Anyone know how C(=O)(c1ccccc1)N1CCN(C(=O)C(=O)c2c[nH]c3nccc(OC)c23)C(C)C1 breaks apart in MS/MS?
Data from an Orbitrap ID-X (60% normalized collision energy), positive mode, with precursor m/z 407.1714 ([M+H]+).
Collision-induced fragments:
m/z:105.033 RelativeIntensity:9 id:C7H5O+; m/z:117.045 RelativeIntensity:2 id:C7H5N2+; m/z:145.040 RelativeIntensity:4 id:C8H5N2O+; m/z:175.050 RelativeIntensity:100 id:C9H7N2O2+; m/z:178.038 RelativeIntensity:5
